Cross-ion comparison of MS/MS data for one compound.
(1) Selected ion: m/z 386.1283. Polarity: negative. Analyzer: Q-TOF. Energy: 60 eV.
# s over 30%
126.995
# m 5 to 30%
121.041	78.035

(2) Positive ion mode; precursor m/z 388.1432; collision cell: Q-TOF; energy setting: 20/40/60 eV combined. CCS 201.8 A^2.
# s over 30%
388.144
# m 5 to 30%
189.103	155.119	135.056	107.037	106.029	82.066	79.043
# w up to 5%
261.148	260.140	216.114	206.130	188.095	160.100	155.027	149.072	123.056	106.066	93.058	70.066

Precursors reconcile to 387.1356 from 386.1283 as [M-H]-, 387.1359 from 388.1432 as [M+H]+.
formula: C20H22ClN3O3
fragments: from the [M-H]- precursor, 126.995 C6H4ClO-, 121.041 C6H5N2O-, 78.035 C5H4N-
smiles: CC(Oc1ccccc1Cl)C(=O)NC1CCN(C(=O)c2ccncc2)CC1
name: 2-(2-chlorophenoxy)-N-[1-(pyridine-4-carbonyl)piperidin-4-yl]propanamide
